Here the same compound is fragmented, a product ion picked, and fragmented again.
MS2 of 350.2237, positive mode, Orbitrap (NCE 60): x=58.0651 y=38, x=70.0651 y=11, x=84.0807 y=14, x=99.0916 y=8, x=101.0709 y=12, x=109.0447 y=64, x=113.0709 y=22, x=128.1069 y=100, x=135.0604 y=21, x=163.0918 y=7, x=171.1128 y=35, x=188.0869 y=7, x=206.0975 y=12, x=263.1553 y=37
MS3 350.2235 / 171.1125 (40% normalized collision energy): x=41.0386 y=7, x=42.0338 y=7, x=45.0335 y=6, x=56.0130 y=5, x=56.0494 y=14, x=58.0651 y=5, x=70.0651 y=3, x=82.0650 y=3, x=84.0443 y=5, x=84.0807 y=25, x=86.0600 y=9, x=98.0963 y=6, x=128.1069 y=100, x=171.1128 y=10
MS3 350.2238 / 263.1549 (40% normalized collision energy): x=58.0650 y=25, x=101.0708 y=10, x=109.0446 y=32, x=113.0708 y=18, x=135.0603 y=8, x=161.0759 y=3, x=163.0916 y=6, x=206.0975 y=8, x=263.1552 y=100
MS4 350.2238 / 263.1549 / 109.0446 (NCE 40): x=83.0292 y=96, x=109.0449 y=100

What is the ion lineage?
C19H29FN3O2+, minus C11H14FN gives C8H15N2O2+
C19H29FN3O2+, minus C4H9NO gives C15H20FN2O+, minus C8H14N2O gives C7H6F+
{"adduct": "[M+H]+", "formula": "C19H28FN3O2", "smiles": "CC(CN1CCOCC1)NC(=O)N1CCCC1Cc1ccc(F)cc1"}
